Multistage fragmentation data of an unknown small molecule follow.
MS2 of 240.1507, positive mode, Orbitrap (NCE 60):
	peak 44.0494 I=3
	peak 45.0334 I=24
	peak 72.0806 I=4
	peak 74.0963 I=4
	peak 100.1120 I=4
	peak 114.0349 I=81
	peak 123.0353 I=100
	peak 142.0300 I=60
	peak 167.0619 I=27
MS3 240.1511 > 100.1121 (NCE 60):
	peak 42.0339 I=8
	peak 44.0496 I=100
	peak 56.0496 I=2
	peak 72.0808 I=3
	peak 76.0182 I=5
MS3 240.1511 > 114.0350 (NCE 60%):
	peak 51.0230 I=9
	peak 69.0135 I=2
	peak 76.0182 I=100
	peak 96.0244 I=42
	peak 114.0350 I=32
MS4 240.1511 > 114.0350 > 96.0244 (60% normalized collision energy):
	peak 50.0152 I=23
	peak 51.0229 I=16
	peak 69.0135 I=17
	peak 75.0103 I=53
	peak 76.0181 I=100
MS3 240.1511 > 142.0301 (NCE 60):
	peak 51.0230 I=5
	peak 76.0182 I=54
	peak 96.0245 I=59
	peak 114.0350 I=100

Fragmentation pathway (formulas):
C12H19FN3O+ -(C6H5FN2O)-> C6H14N+
Name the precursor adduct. [M+H]+. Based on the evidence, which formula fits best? C12H18FN3O. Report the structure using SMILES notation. CCN(CC)CCNC(=O)c1ccc(F)cn1. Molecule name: Melanin probe-1.
